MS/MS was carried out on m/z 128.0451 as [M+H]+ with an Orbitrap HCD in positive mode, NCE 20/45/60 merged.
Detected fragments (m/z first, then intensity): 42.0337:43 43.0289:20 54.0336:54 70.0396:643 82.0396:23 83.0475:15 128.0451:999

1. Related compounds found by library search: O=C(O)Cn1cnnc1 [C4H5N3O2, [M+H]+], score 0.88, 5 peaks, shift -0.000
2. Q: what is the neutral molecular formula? C4H5N3O2
3. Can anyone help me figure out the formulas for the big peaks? 70.0396 C2H4N3+
4. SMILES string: c1cn(CC(=O)O)nn1
